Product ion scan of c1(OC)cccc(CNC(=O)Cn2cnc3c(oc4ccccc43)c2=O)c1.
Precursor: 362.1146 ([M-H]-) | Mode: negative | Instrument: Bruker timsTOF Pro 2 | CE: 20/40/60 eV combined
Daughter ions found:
362.1155 12 C20H16N3O4-
199.0512 100 C11H7N2O2-
185.0355 31 C10H5N2O2-
171.0565 17 C10H7N2O-
117.0348 6 C8H5O-
